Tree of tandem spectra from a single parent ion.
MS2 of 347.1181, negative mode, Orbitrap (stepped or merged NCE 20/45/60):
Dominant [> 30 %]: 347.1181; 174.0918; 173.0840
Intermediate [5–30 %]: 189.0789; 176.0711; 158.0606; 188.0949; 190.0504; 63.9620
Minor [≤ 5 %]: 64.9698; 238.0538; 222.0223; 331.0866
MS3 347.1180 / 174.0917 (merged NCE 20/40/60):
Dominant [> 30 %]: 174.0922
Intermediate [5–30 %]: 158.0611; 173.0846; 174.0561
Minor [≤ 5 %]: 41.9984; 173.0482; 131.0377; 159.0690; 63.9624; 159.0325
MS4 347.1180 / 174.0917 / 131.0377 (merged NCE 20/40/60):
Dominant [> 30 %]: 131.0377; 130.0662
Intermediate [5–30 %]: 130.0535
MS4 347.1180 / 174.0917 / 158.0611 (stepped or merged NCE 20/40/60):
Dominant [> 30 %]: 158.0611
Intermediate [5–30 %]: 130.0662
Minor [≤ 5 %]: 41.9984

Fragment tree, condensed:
C16H19N4O3S-, minus C5H7N3O2S gives C11H12NO-, minus C3H7 gives C8H5NO-
C16H19N4O3S-, minus C5H7N3O2S gives C11H12NO-, minus CH4 gives C10H8NO-
Question: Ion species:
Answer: [M-H]-
Question: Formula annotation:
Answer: C16H20N4O3S
Question: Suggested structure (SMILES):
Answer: Cn1ccc(CNS(=O)(=O)c2ccc3c(c2)C(C)(C)CC(=O)N3)n1
